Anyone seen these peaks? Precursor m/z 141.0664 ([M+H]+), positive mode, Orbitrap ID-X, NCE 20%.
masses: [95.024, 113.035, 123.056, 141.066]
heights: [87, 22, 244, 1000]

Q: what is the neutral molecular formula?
C6H8N2O2
Label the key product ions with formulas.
123.056 C6H7N2O+; 95.024 C4H3N2O+
Name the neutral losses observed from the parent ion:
H2O (water) to 123.056
Please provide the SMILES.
CCn1ccc(C(=O)O)n1
Putative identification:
1-Ethyl-1H-pyrazole-3-carboxylic acid
